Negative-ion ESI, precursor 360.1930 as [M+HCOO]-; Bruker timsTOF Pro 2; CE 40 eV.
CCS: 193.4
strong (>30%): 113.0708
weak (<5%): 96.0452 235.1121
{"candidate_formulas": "C18H25N3O2 (+0.4 ppm), C15H26FN3O3 (-3.2 ppm), C17H30ClNO2 (-5.4 ppm), C12H27F2N3O4 (-6.9 ppm); 18 CHNOPSFCl formulas within 10 ppm", "formula": "C18H25N3O2", "smiles": "CC(NC(=O)N1CCC(C(N)=O)C1)c1ccc2c(c1)CCCC2"}
